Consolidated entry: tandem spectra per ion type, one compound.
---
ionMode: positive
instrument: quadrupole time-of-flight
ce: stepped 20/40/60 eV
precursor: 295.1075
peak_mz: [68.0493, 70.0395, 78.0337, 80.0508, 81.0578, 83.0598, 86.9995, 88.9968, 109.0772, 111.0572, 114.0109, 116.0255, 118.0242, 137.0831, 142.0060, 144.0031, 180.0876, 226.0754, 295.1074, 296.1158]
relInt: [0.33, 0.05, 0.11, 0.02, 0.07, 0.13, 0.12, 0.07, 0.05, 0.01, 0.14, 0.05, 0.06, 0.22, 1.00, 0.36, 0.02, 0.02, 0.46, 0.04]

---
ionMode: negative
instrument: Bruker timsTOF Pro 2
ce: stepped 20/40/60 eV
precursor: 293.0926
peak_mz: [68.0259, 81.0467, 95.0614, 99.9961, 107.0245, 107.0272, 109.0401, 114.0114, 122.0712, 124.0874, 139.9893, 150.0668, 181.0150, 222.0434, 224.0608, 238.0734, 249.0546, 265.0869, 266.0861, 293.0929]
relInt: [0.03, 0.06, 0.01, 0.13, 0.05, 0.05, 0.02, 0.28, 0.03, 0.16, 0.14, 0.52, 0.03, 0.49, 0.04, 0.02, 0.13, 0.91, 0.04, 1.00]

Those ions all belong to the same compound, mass 294.1002 from 295.1075 as [M+H]+; 294.0999 from 293.0926 as [M-H]-.
- Elemental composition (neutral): C12H15ClN6O
- Top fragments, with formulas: from the [M+H]+ precursor, 142.0060 C6H5ClNO+, 137.0831 C6H9N4+, 114.0109 C5H5ClN+, 83.0598 C4H7N2+, 68.0493 C4H6N+
- Propose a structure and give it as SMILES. Cn1cc(Cl)cc1C(=O)NC1CNCC1n1ccnn1
